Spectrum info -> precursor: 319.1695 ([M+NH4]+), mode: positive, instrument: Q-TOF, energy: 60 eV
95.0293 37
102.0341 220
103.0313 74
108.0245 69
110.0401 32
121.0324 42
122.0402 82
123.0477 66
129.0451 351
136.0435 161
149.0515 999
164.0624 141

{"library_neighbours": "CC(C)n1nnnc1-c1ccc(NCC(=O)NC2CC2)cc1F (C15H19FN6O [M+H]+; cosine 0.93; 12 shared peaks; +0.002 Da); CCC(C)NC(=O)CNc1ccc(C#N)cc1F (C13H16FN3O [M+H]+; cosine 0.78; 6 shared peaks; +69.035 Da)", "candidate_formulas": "C14H23NO4S (+3.0 ppm), C12H25F2NOS2 (+3.7 ppm), C9H24ClN5O2S (+5.8 ppm); 27 CHNOPSFCl formulas within 10 ppm", "formula": "C14H23NO4S", "fragments": "149.0515 C5H11NO2S+, 136.0435 C4H10NO2S+, 122.0402 C4H10O2S+, 121.0324 C4H9O2S+, 108.0245 C3H8O2S+", "smiles": "CC1=C(C)CN(S(=O)(=O)CC2CC3COCC3O2)CC1"}
